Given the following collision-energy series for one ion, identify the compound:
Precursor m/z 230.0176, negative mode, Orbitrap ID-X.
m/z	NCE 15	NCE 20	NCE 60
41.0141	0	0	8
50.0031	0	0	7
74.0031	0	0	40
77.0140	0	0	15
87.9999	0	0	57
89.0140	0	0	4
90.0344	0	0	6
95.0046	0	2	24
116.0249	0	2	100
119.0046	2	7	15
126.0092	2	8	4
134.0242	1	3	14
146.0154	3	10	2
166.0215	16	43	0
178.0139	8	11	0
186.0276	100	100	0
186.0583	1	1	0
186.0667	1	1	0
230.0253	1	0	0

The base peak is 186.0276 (C7H3F3N3-) when the collision energy is low and 116.0249 (C6H2N3-) when it is high.
Question: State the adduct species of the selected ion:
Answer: [M-H]-
Question: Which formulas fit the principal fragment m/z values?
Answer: 186.0276 C7H3F3N3-; 166.0215 C7H2F2N3-; 146.0154 C7HFN3-; 116.0249 C6H2N3-
Question: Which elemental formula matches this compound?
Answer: C8H4F3N3O2
Question: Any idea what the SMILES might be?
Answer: O=C(O)c1nnc2c(C(F)(F)F)cccn12
Question: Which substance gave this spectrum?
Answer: 8-(trifluoromethyl)-[1,2,4]triazolo[4,3-a]pyridine-3-carboxylic acid
